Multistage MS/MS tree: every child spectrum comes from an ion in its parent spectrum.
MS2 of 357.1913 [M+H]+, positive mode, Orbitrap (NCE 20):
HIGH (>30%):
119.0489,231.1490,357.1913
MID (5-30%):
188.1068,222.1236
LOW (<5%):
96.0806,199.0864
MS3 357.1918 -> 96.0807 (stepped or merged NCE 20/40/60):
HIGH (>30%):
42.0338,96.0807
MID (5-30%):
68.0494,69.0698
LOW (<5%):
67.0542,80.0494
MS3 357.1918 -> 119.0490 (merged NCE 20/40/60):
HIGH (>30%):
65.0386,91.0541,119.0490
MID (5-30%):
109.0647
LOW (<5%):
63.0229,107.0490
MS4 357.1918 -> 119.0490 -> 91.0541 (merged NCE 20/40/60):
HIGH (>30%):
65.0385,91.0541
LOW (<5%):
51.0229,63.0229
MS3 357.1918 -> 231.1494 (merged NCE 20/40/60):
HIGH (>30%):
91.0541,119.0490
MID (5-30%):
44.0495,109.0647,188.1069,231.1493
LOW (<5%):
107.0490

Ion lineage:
C19H25N4O3+ -(C13H15N3O3)-> C6H10N+
C19H25N4O3+ -(C11H18N4O2)-> C8H7O+ -(CO)-> C7H7+
C19H25N4O3+ -(C5H6N2O2)-> C14H19N2O+
{"formula": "C19H24N4O3", "smiles": "Cc1cc(NC(=O)CN2CCC(NC(=O)c3ccccc3C)CC2)no1"}
